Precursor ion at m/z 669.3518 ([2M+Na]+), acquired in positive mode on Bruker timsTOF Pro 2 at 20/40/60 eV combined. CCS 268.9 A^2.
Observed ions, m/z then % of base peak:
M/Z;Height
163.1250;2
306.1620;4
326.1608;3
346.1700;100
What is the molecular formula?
C17H23F2N3O
Double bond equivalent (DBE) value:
7
Compound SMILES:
O=C(NC(c1ccccc1)C(F)F)N1CCN(C2CCC2)CC1
Any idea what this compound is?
4-cyclobutyl-N-(2,2-difluoro-1-phenylethyl)piperazine-1-carboxamide
